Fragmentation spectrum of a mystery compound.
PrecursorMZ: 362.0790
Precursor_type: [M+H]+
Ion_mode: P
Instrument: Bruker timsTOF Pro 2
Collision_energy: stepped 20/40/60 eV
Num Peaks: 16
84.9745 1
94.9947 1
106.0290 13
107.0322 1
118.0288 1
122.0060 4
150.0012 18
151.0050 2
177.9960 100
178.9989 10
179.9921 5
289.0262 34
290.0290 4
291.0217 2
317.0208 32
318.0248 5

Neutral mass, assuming [M+H]+: 362.0790 - 1.0073 = 361.0717 Da.
Elemental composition C14H14F3N3O3S (+2.6 ppm, RDBE 8), picked from 122 formulas within 10 ppm.
The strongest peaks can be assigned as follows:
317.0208 C12H8F3N2O3S+, loss of dimethylamine or ethylamine (C2H7N)
289.0262 C11H8F3N2O2S+, loss of C3H7NO
177.9960 C8H4NO2S+, loss of C6H11F3N2O
150.0012 C7H4NOS+, loss of C7H11F3N2O2
122.0060 C6H4NS+, loss of C8H11F3N2O3
Assign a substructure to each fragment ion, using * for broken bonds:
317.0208 *C(=O)CN(CC(F)(F)F)C(=O)c1csc(-c2ccoc2)n1
289.0262 *CN(CC(F)(F)F)C(=O)c1csc(-c2ccoc2)n1
177.9960 *C(=O)c1csc(-c2ccoc2)n1
150.0012 *c1csc(-c2ccoc2)n1
We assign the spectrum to 2-{1-[2-(furan-3-yl)-1,3-thiazol-4-yl]-N-(2,2,2-trifluoroethyl)formamido}-N,N-dimethylacetamide, formula C14H14F3N3O3S, SMILES c1cocc1-c1nc(C(=O)N(CC(=O)N(C)C)CC(F)(F)F)cs1.
